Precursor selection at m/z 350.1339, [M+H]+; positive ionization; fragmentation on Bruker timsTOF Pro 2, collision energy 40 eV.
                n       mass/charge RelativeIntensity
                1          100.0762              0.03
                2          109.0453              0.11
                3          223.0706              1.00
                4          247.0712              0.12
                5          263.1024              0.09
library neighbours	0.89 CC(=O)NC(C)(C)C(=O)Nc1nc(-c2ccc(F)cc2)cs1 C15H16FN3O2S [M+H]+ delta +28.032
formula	C17H20FN3O2S
precursor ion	C17H21FN3O2S+
fragments	247.0712 C13H12FN2S+; 223.0706 C11H12FN2S+; 109.0453 C7H6F+
rdbe	9
smiles	C(=O)(Nc1nc(C)c(Cc2ccccc2F)s1)C(C)(C)NC(C)=O
